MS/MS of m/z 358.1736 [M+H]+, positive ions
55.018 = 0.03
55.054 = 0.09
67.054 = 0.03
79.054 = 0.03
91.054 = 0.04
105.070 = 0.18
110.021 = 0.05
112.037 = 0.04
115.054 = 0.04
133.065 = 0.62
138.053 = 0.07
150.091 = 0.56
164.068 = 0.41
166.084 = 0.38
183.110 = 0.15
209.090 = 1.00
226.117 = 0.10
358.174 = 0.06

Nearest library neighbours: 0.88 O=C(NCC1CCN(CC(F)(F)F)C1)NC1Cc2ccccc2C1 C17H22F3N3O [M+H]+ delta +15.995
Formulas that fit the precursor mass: C17H22F3N3O2 (-0.2 ppm), C14H23N5O6 (+4.2 ppm), C15H27F3NO3P (-4.9 ppm); 28 CHNOPSFCl formulas within 5 ppm
Chemical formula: C17H22F3N3O2
Formula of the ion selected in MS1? C17H23F3N3O2+
Note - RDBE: 7
Substructures: alcohol, tertiary amine, urea, benzene ring, pyrrolidine, trifluoromethyl
What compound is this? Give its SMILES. O=C(NCC1CCN(CC(F)(F)F)C1)NC1c2ccccc2CC1O
MS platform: Orbitrap ID-X
Collision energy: merged NCE 20/30/60
